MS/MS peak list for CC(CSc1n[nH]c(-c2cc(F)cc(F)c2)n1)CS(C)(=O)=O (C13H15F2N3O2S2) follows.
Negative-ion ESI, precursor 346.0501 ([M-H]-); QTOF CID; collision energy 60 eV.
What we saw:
180.0381 999
212.0101 503
78.9860 365
224.0099 301
138.0165 227
63.9625 159
196.0040 76
182.9956 76
118.0100 69
143.9912 45
152.0323 44
162.9906 35
139.0250 30
113.0195 29
72.9867 25
CCS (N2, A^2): 174.1
